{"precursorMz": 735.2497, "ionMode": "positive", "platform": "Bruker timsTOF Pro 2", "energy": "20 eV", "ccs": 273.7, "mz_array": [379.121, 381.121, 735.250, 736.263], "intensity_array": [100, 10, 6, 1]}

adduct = [2M+Na]+
neutral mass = 356.1307
formula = C18H20N4O2S
